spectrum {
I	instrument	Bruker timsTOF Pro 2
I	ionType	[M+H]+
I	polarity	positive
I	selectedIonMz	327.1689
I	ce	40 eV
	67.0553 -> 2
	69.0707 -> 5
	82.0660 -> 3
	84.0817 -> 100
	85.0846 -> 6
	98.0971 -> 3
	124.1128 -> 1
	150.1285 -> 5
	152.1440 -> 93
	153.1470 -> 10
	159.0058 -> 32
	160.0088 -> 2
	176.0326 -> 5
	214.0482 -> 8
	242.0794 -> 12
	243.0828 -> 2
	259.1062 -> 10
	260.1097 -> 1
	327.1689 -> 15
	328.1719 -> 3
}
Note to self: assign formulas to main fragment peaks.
259.1062 C12H14F3N2O+, 242.0794 C12H11F3NO+, 159.0058 C7H2F3O+, 152.1440 C10H18N+, 84.0817 C5H10N+
Seeing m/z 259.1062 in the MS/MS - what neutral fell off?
C5H8
Formula:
C17H21F3N2O
What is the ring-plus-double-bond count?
7
Which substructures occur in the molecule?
amide, tertiary amine, benzene ring, piperidine, aryl fluoride
Candidate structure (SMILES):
O=C(NC1CCN(C2CCCC2)CC1)c1ccc(F)c(F)c1F
